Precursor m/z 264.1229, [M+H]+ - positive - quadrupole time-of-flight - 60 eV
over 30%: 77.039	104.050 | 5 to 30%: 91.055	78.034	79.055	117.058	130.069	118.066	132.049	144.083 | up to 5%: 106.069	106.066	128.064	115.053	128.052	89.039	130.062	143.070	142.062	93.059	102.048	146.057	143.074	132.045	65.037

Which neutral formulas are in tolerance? C14H17NO4 (-0.5 ppm), C11H18FNO5 (-4.9 ppm), C7H14F5N5 (-5.0 ppm), C5H16F3N7S (+6.2 ppm), C12H16F3NO2 (+8.8 ppm); 16 CHNOPSFCl formulas within 10 ppm
What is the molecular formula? C14H17NO4
Any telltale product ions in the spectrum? 77.039 = phenyl
What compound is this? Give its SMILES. OC(=O)c1cc(NC(=O)C(OC)C2CC2)ccc1C
What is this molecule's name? 5-(2-cyclopropyl-2-methoxyacetamido)-2-methylbenzoic acid
